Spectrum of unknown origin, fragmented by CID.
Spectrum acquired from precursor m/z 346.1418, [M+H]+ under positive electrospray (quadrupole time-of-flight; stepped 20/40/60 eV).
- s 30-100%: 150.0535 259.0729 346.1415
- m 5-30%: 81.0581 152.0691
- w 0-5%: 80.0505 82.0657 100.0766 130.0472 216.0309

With [M+H]+ as the ion type, we get M = 346.1418 - 1.0073 = 345.1345.
Elemental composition C12H22F3N3O3S (+3.3 ppm, RDBE 2), picked from 64 formulas within 10 ppm.
So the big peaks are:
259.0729 C8H14F3N2O2S+, loss of C4H9NO
152.0691 C6H9F3N+, loss of C6H14N2O3S
150.0535 C6H7F3N+, loss of C6H16N2O3S
100.0766 C5H10NO+, loss of C7H13F3N2O2S
82.0657 C5H8N+, loss of C7H15F3N2O3S
81.0581 C5H7N+, loss of C7H16F3N2O3S
Give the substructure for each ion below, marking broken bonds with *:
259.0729 *CN1CC(C(F)(F)F)C(S(=O)(=O)N(C)C)C1
152.0691 *CN1CC(*)C(C(F)(F)F)C1
150.0535 *CN1CC(*)C(C(F)(F)F)C1
100.0766 *CCC(=O)N(C)C
Assigned: 3-[(3S,4S)-3-(dimethylsulfamoyl)-4-(trifluoromethyl)pyrrolidin-1-yl]-N,N-dimethylpropanamide / C12H22F3N3O3S / CN(C)C(=O)CCN1CC(C(F)(F)F)C(S(=O)(=O)N(C)C)C1
